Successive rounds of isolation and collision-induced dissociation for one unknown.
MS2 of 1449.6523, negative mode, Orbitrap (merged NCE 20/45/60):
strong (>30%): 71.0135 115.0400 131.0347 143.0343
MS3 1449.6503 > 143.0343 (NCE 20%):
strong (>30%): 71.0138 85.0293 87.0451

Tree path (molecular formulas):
C68H105O33- -(C62H98O29)-> C6H7O4-
What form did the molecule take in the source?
[M-H]-
Formula:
C68H106O33
To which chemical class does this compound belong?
Lipids and lipid-like molecules > Prenol lipids > Terpene glycosides
Please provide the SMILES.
CC=C(C)C(=O)OC1C(OC(C)=O)C23C(O)OC4(CCC5C6(C)CCC(OC7OC(C(=O)O)C(O)C(OC8OC(CO)C(O)C(O)C8OC8OC(C)C(O)C(O)C8OC8OCC(O)C(O)C8O)C7OC7OC(CO)C(O)C(O)C7O)C(C)(C)C6CCC5(C)C4(C)CC2OC(C)=O)C3CC1(C)C
